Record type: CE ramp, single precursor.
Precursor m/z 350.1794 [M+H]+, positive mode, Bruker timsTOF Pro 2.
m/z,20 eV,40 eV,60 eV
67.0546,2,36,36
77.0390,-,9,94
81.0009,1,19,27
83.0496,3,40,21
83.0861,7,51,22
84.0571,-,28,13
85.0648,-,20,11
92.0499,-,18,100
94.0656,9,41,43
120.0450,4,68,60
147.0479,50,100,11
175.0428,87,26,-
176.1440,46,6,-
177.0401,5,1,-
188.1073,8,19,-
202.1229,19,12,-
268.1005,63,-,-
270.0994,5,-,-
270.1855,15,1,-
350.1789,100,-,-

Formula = C19H27NO3S
Smiles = CS(=O)(=O)CC1(CC(=O)N(c2ccccc2)C2CCCCC2)CC1
